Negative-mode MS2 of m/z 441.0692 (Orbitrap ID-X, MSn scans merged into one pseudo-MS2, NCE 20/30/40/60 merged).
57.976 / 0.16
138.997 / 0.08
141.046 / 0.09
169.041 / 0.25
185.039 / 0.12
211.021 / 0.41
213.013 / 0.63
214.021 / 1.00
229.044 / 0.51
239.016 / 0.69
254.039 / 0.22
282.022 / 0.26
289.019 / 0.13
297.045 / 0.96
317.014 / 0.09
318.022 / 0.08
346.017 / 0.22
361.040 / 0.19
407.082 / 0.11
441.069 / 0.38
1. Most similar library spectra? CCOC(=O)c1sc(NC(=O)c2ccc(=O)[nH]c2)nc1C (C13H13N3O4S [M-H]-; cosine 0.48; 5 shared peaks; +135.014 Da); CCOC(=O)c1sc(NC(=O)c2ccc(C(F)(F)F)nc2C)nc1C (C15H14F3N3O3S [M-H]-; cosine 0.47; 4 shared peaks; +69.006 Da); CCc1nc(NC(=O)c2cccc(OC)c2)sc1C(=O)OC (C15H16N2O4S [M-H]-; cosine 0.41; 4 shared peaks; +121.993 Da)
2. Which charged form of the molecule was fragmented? [M-H]-
3. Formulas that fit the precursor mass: C19H20ClFN2O5S (-0.2 ppm), C20H18N4O4S2 (-1.1 ppm), C22H13F3N2O5 (-2.7 ppm), C20H12F6N2O3 (+2.9 ppm), C23H17F3N2S2 (-4.6 ppm); 179 CHNOPSFCl formulas within 5 ppm
4. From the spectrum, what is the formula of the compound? C20H18N4O4S2
5. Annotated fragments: 254.039 C13H8N3OS-, 229.044 C12H9N2OS-, 213.013 C11H5N2OS-
6. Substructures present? ester; amide; methoxy; benzene ring; pyridine; thiophene; thiazole
7. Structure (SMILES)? c1c2cc(OC)ccc2nc2sc(C(=O)Nc3nc(CC(=O)OCC)cs3)c(N)c12
8. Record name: ethyl (2-{[(3-amino-6-methoxythieno[2,3-b]quinolin-2-yl)carbonyl]amino}-1,3-thiazol-4-yl)acetate
